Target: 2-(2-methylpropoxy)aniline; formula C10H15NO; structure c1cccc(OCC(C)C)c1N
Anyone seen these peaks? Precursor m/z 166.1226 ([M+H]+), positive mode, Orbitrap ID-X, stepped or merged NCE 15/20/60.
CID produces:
| m/e | RelativeIntensity | ion |
| :-: | :-: | :-: |
| 41.0384 | 9 | C3H5+ |
| 57.0697 | 48 | C4H9+ |
| 65.0383 | 20 | C5H5+ |
| 92.0491 | 22 | C6H6N+ |
| 110.0598 | 100 | C6H8NO+ |
| 166.1227 | 19 | C10H16NO+ |
